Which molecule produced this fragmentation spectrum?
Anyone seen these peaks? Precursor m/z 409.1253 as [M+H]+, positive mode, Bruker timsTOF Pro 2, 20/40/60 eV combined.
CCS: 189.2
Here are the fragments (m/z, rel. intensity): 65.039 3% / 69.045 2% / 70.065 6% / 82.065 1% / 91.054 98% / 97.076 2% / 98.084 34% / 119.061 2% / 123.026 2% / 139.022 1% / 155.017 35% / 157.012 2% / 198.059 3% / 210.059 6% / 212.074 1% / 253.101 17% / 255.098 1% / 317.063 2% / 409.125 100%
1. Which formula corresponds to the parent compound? C19H24N2O4S2
2. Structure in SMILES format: Cc1ccc(S(=O)(=O)N2CCCN(S(=O)(=O)c3ccc(C)cc3)CC2)cc1
